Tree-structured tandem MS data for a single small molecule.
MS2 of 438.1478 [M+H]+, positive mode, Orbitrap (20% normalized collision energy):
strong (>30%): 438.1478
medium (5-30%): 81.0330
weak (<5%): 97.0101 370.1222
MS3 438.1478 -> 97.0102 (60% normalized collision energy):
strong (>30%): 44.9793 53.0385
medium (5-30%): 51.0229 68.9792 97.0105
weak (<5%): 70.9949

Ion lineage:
C23H24N3O4S+ -(C18H19N3O4)-> C5H5S+
Question: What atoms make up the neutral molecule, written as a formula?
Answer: C23H23N3O4S
Question: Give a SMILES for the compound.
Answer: COc1ccc(OC)c(-c2cc(C(=O)N(Cc3ccsc3)Cc3ccco3)n(C)n2)c1
